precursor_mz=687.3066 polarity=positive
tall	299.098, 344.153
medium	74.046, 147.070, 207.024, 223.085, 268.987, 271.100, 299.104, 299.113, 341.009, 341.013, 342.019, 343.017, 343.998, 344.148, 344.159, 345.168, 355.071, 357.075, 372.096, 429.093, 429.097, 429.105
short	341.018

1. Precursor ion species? [2M+H]+
2. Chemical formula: C16H20F3N3O2
3. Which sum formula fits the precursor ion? C32H41F6N6O4+
4. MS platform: Bruker timsTOF Pro 2
5. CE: 40 eV
6. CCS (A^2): 239.9
